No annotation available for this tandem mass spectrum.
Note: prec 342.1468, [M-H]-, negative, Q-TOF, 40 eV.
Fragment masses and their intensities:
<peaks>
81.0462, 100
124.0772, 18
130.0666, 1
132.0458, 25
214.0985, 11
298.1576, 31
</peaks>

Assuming [M-H]-, subtracting the adduct gives 342.1468 + 1.0073 = 343.1541 Da for the neutral.
Formula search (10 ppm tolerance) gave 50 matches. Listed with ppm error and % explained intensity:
C11H21N9O2S +0.5 ppm, 100%
C16H26NO5P -2.3 ppm, 100%
C18H21N3O4 +2.5 ppm, 100%
C12H22N7O3P +5.5 ppm, 100%
C11H18FN9O3 +7.0 ppm, 100%
Tied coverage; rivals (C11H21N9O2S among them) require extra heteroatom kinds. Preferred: C18H21N3O4, +2.5 ppm, RDBE 10.
Can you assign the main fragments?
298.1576 C17H20N3O2-, loss of carbon dioxide (CO2)
214.0985 C12H12N3O-, loss of C6H8O3
132.0458 C8H6NO-, loss of C10H14N2O3
124.0772 C7H10NO-, loss of C11H10N2O3
81.0462 C4H5N2-, loss of C14H15NO4
Putative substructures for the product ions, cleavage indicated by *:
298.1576 *Cc1cccc(NC(=O)c2cc(C)nn2C2CCOCC2)c1
214.0985 *Cc1cccc(NC(=O)c2cc(C)nn2*)c1
81.0462 *c1cc(C)nn1*
Result: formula C18H21N3O4, SMILES Cc1cc(C(=O)Nc2cccc(CC(=O)O)c2)n(C2CCOCC2)n1
